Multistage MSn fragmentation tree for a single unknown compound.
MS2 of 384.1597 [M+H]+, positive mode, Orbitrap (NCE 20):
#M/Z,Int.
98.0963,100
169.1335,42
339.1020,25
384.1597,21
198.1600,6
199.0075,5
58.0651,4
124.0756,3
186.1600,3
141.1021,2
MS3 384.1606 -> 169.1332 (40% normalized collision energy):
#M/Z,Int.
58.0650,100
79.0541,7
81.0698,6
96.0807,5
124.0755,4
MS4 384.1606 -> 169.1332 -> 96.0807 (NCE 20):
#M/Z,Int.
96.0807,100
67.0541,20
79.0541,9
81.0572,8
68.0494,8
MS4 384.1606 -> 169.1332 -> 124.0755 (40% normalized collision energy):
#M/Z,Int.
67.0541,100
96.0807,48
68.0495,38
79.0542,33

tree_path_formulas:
C19H28Cl2N3O+ -(C10H11Cl2N)-> C9H17N2O+ -(C3H7NO)-> C6H10N+
C19H28Cl2N3O+ -(C10H11Cl2N)-> C9H17N2O+ -(C2H7N)-> C7H10NO+
FORMULA	C19H27Cl2N3O
SMILES	c1cc(C2CC2CNC(=O)N2CCC(CN(C)C)CC2)c(Cl)cc1Cl
